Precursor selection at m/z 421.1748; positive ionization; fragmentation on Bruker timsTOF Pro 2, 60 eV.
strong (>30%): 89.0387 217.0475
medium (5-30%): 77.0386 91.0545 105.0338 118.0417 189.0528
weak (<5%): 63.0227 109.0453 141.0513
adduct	[M+H]+
formula	C22H23F3N2O3
smiles	O=C(NC1CCN(C(=O)c2ccc(COCC(F)(F)F)cc2)CC1)c1ccccc1
